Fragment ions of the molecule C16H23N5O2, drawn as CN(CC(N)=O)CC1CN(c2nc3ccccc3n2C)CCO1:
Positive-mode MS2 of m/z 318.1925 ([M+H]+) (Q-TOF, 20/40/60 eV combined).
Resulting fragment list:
Peak: 132.0690 / 6.6 "C8H8N2+"; Peak: 133.0729 / 4.3; Peak: 158.0722 / 4.3 "C9H8N3+"; Peak: 172.0879 / 4.6 "C10H10N3+"; Peak: 174.1034 / 28.6 "C10H12N3+"; Peak: 184.0878 / 11.0 "C11H10N3+"; Peak: 186.1032 / 8.1 "C11H12N3+"; Peak: 202.0980 / 3.7 "C11H12N3O+"; Peak: 230.1295 / 100.0 "C13H16N3O+"; Peak: 318.1934 / 90.4 "C16H24N5O2+".
